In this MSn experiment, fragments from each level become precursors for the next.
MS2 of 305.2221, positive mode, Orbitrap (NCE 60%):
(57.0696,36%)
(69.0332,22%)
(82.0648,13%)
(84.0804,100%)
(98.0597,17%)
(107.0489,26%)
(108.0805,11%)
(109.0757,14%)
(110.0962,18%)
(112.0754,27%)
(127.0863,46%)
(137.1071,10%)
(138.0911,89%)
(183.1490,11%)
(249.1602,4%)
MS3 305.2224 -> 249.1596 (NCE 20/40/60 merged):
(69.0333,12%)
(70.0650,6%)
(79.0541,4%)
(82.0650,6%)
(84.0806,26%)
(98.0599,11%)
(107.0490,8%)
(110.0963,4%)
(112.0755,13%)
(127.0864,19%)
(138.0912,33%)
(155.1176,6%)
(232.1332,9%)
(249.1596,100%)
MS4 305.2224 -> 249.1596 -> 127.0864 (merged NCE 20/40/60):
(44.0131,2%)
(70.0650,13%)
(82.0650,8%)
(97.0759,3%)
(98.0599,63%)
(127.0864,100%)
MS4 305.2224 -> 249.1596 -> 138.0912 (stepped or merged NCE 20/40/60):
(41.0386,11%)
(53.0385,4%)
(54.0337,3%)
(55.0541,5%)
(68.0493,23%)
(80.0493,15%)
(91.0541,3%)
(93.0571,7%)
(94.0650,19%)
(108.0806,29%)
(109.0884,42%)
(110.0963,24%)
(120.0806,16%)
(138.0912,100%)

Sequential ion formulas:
C18H29N2O2+ -(C4H8)-> C14H21N2O2+ -(C8H10O)-> C6H11N2O+
C18H29N2O2+ -(C4H8)-> C14H21N2O2+ -(C6H9NO)-> C8H12NO+
Question: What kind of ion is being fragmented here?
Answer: [M+H]+
Question: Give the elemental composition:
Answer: C18H28N2O2
Question: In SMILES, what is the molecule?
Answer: CC(C)(C)NC(=O)C1CCN(CCCOc2ccccc2)C1
